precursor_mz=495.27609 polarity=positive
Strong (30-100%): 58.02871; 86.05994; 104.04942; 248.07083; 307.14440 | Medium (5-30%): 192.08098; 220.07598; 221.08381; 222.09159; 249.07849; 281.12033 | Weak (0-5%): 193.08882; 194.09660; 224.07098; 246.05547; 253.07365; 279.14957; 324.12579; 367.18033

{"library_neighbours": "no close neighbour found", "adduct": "[M+H]+", "candidate_formulas": "C20H36F6N4O3 (-0.7 ppm), C31H34N4O2 (+1.3 ppm), C21H41F3O9 (-2.9 ppm), C21H40F2N6OS2 (+3.0 ppm), C24H44Cl2F4O (-3.5 ppm); 84 CHNOPSFCl formulas within 5 ppm", "formula": "C31H34N4O2", "precursor_ion": "C31H35N4O2+", "smiles": "CCN(C)C(=O)c1ccc2c(C(=Nc3ccc(CN4CCCCC4)cc3)c3ccccc3)c(O)[nH]c2c1", "instrument": "Orbitrap ID-X", "collision_energy": "60% (normalized)"}
